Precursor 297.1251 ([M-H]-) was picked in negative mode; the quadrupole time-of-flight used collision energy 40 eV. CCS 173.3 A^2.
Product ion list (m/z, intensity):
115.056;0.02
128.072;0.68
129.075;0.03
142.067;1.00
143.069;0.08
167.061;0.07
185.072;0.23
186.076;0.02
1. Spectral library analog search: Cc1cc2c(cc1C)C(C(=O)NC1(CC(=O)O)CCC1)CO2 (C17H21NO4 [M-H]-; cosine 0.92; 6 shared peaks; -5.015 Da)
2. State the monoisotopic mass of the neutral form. 298.1317
3. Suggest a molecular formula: C17H18N2O3
4. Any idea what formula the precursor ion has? C17H17N2O3-
5. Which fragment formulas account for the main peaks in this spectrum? 185.072 C11H9N2O-; 167.061 C11H7N2-; 142.067 C10H8N-; 128.072 C6H10NO2-
6. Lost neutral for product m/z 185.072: C6H8O2
7. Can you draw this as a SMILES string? O=C(NC1CCCC1C(=O)O)c1ccc(-c2ccccc2)[nH]1
